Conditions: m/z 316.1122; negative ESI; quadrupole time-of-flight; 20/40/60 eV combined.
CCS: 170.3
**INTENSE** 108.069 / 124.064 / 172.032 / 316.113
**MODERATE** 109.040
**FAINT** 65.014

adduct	[M-H]-
candidate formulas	C16H19N3O2S (-1.0 ppm), C11H20ClN7S (+1.7 ppm), C18H20ClNO2 (+3.8 ppm), C8H20FN5O5S (+8.1 ppm); 48 CHNOPSFCl formulas within 10 ppm
formula	C16H19N3O2S
name	1'-{[2-(propan-2-yl)-1H-imidazol-4-yl]sulfonyl}-1',2'-dihydrospiro[cyclopropane-1,3'-indole]
smiles	c1ccc2c(c1)N(S(=O)(=O)c1c[nH]c(C(C)C)n1)CC21CC1
